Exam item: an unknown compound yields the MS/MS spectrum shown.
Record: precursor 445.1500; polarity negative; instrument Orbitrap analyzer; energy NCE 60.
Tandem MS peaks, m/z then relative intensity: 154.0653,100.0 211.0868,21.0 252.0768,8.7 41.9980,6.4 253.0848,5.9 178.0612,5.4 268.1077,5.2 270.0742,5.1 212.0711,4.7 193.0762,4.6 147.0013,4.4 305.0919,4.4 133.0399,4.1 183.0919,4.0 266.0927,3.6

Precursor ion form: [M-H]-. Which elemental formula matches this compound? C24H22N4O5. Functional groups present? amide, benzene ring, pyrimidine. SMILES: Cn1c(=O)c2cc(C(=O)Nc3ccc4c(c3)OCCO4)n(Cc3ccccc3)c2n(C)c1=O.
